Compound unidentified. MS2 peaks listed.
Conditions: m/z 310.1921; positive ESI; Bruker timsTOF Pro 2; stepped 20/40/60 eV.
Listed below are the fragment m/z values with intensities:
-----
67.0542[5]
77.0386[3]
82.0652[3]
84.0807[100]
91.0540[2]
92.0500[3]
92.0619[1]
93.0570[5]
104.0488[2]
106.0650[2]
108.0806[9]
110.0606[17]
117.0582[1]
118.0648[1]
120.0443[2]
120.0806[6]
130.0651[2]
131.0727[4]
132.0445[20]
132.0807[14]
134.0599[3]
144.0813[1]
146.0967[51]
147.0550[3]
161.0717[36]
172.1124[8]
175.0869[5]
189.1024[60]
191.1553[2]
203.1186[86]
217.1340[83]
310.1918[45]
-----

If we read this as [M+H]+, the neutral should be 310.1921 - 1.0073 = 309.1848 Da.
Within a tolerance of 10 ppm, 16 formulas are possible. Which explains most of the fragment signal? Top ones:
C16H24FN3O2 -1.4 ppm, 100%
C19H23N3O +2.3 ppm, 100%
C16H27N3OS -8.6 ppm, 100%
Parsimony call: C19H23N3O (+2.3 ppm, RDBE 10) beats C16H24FN3O2, which covers the fragments equally but needs more heteroatom kinds.
Peak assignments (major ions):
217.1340 C13H17N2O+, loss of C6H7N
203.1186 C12H15N2O+, loss of C7H9N
189.1024 C11H13N2O+, loss of C8H11N
161.0717 C9H9N2O+, loss of C10H15N
146.0967 C10H12N+, loss of C9H12N2O
132.0445 C8H6NO+, loss of C11H18N2
84.0807 C5H10N+, loss of C14H14N2O; tetrahydropyridinium (piperidine type)
Substructure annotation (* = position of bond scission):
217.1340 *C(=O)N1CCC(N(C)c2ccccc2)CC1
203.1186 *C1CCN(C(=O)Nc2ccccc2)CC1
189.1024 *CCN(CC*)C(=O)Nc1ccccc1
84.0807 *C1CCN(*)CC1
Identified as 4-[methyl(phenyl)amino]-N-phenylpiperidine-1-carboxamide (C19H23N3O); SMILES: CN(c1ccccc1)C1CCN(C(=O)Nc2ccccc2)CC1
